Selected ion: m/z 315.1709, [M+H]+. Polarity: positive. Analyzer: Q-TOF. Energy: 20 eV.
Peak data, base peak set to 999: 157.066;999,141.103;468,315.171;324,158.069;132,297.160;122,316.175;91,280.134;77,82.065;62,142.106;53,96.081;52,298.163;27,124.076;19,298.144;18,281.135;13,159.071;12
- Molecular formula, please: C18H22N2O3
- Assigned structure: C1(O)(CC(N)=O)CCCN(C(=O)c2ccc3c(c2)CCC=C3)C1
- What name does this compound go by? 2-[1-(7,8-dihydronaphthalene-2-carbonyl)-3-hydroxypiperidin-3-yl]acetamide
